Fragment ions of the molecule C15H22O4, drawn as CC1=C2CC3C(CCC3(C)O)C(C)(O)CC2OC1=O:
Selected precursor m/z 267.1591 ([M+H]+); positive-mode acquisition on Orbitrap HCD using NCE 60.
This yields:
STRONG	105.0696,43.0178,119.0853,143.0854,91.0540,145.1011,117.0697,142.0775,81.0696,128.0619
MEDIUM	157.1010,79.0539
